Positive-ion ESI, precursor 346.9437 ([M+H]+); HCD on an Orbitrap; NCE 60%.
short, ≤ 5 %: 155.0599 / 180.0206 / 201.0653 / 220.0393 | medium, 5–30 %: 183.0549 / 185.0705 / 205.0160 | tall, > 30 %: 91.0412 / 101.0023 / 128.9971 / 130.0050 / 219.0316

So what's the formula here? C11H8ClIN2O
Write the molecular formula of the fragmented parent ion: C11H9ClIN2O+
Neutral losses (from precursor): HI (hydrogen iodide) to 219.0316
What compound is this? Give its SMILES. Cc1nc(I)ccc1Oc1ccnc(Cl)c1
Name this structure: 3-((2-chloropyridin-4-yl)oxy)-6-iodo-2-methylpyridine
